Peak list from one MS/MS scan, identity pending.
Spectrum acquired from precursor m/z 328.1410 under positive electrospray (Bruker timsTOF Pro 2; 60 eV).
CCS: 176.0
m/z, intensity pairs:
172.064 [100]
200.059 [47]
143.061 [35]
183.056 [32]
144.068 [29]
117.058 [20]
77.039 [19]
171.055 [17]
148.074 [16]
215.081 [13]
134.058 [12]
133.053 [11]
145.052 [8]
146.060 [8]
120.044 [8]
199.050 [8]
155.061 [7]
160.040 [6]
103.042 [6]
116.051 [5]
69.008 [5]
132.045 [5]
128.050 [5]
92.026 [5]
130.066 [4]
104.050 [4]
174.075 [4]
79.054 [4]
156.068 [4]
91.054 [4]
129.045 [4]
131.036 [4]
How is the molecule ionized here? [M+H]+. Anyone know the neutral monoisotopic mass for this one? 327.1331. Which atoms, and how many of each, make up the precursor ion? C16H18N5O3+. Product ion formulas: 215.081 C12H11N2O2+; 200.059 C9H6N5O+; 183.056 C11H7N2O+; 172.064 C8H6N5+; 171.055 C10H7N2O+; 144.068 C9H8N2+; 143.061 C9H7N2+; 77.039 C6H5+. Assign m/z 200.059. C9H6N5O+. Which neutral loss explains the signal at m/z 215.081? C4H7N3O. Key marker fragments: 77.039 = phenyl. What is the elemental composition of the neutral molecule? C16H17N5O3. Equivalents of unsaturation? 11. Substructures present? amide; methoxy; benzene ring; pyrazole. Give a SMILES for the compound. COc1ccccc1-n1ncc(C(=O)N(C)Cc2ncon2)c1C. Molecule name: 1-(2-methoxyphenyl)-N,5-dimethyl-N-[(1,2,4-oxadiazol-3-yl)methyl]-1H-pyrazole-4-carboxamide.
